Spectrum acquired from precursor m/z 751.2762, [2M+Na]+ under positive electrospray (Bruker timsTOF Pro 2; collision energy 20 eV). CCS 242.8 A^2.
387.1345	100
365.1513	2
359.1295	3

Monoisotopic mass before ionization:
364.1448
What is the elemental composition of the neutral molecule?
C19H17FN6O
